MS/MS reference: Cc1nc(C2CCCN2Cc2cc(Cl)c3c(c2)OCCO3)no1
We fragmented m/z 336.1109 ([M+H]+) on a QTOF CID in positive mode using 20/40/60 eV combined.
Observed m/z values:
large (over 30%) at m/z 183.0213.
medium (5 to 30%) at m/z 91.0545,155.0261,157.0058,165.0110,252.0790,336.1114.
small (up to 5%) at m/z 75.0233,102.0465,110.9999,119.0497,138.9949.
Ion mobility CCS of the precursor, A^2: 176.6
